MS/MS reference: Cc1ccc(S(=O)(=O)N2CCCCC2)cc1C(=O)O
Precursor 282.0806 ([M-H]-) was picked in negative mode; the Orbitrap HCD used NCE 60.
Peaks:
masses: [63.9619, 64.9698, 148.0431]
heights: [1.000, 0.618, 0.503]
assignment: ["O2S-", "HO2S-", "C5H10NO2S-"]
